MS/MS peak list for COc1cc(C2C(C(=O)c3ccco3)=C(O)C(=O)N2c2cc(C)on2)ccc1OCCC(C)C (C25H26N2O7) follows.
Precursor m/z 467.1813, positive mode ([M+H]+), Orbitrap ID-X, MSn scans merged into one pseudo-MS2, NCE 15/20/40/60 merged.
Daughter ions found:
# above 30% of base peak
43.0178 [C2H3O+] 54.0338 [C3H4N+] 95.0126 [C5H3O2+] 109.0395 [C5H5N2O+] 127.0501 [C5H7N2O2+] 177.0295 [C8H5N2O3+] 195.0399 [C8H7N2O4+] 273.0503 [C13H9N2O5+]
# 5-30%
68.9970 [C3HO2+] 203.0701 245.0554 [C12H9N2O4+] 271.0599 [C15H11O5+]
